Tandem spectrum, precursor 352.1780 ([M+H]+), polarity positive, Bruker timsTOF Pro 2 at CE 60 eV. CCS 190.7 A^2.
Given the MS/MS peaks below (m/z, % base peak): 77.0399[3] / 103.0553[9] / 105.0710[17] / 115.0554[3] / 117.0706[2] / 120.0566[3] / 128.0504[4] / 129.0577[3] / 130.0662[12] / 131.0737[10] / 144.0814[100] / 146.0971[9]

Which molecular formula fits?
C19H21N5O2
Best-matching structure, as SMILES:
c1ccc2c(c1)CN(C)CC2NC(=O)c1nc(-c2cnn(C)c2)oc1C
